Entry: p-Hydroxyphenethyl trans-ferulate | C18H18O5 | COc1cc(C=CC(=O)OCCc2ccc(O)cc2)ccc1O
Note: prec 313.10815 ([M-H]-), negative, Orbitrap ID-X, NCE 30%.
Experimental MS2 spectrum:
strong (>30%): 193.05089
medium (5-30%): 134.03754 149.06099 179.03529
weak (<5%): 178.02743
